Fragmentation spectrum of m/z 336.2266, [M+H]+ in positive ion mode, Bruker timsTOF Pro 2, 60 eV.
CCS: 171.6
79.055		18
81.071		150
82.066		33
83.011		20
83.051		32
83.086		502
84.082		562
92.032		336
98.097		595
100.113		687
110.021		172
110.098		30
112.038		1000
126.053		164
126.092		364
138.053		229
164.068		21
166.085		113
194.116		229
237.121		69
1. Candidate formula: C16H28F3N3O
2. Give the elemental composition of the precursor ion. C16H29F3N3O+
3. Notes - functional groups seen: tertiary amine; urea; piperidine; trifluoromethyl
4. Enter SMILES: CC1CCCN(C(=O)NCCC2CCN(CC(F)(F)F)CC2)C1
5. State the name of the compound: 3-methyl-N-{2-[1-(2,2,2-trifluoroethyl)piperidin-4-yl]ethyl}piperidine-1-carboxamide
